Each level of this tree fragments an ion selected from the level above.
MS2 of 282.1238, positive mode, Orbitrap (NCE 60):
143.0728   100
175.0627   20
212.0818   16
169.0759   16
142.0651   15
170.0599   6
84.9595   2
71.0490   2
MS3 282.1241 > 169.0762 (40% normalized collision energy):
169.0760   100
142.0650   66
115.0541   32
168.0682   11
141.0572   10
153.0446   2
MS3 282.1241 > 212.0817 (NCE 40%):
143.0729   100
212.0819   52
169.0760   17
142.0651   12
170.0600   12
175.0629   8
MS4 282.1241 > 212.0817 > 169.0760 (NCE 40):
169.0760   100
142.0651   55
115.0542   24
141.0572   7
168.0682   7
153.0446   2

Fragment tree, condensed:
C16H16N3O2+ -(C4H6O)-> C12H10N3O+ -(CHNO)-> C11H9N2+
1. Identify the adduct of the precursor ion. [M+H]+
2. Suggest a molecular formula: C16H15N3O2
3. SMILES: Cc1ccnc2ccc(-c3nc(C4CCCO4)no3)cc12
4. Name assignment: 4-methyl-6-[3-(oxolan-2-yl)-1,2,4-oxadiazol-5-yl]quinoline
